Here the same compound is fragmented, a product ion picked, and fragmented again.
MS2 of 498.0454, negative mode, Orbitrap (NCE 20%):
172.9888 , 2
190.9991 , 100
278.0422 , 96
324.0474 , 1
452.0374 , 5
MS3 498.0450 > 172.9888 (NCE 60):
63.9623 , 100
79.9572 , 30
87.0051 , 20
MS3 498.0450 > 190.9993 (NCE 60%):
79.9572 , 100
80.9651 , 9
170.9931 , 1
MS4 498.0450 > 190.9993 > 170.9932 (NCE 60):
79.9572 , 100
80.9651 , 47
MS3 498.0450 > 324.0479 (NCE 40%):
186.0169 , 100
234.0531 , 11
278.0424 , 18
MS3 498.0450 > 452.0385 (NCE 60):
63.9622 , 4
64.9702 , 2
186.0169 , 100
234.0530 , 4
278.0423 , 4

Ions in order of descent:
C19H14F6NO6S- -(C15H10F3NO4)-> C4H4F3O2S-
C19H14F6NO6S- -(C15H8F3NO3)-> C4H6F3O3S- -(FH)-> C4H5F2O3S-
C19H14F6NO6S- -(CH2O2)-> C18H12F6NO4S-
1. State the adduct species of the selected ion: [M+HCOO]-
2. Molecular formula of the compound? C18H13F6NO4S
3. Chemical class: Benzenoids > Benzene and substituted derivatives > Diphenylethers
4. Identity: BAY 59-3074
5. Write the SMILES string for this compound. N#Cc1c(Oc2cccc(OS(=O)(=O)CCCC(F)(F)F)c2)cccc1C(F)(F)F
